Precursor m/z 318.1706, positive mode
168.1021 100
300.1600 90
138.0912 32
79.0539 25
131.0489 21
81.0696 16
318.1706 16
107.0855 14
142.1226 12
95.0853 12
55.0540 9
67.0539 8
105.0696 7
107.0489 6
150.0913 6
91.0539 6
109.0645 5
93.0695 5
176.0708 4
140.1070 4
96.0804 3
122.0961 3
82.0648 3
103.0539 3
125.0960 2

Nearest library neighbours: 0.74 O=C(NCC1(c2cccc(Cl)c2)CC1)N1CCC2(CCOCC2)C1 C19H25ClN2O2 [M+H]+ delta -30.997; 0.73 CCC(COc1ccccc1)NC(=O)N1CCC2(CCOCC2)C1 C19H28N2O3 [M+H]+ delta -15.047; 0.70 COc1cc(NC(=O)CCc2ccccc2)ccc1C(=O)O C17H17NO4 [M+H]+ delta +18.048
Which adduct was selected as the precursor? [M+H]+
Computed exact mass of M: 317.1627
Formulas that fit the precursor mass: C18H23NO4 (+1.9 ppm), C16H25F2NOS (+2.6 ppm), C8H21F2N7O4 (+3.2 ppm), C16H28FNS2 (-4.4 ppm); 13 CHNOPSFCl formulas within 5 ppm
Which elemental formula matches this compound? C18H23NO4
What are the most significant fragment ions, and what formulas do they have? 300.1600 C18H22NO3+; 168.1021 C9H14NO2+; 142.1226 C8H16NO+; 138.0912 C8H12NO+; 131.0489 C9H7O+; 107.0855 C8H11+; 81.0696 C6H9+; 79.0539 C6H7+
Best-matching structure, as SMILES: C1CC2(CCOCC2)CN1C(=O)CC(C(=O)O)c1ccccc1
Which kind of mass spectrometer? Orbitrap ID-X
Collision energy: merged NCE 20/30/60
